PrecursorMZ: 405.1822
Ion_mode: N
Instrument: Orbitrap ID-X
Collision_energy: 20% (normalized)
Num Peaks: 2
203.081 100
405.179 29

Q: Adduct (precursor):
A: [M-H]-
Q: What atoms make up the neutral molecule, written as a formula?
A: C24H26N2O4
Q: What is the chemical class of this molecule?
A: Organic acids and derivatives > Carboxylic acids and derivatives
Q: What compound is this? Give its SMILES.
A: CC1(C)CCc2cc(CC(=O)NC(Cc3c[nH]c4ccccc34)C(=O)O)ccc2O1
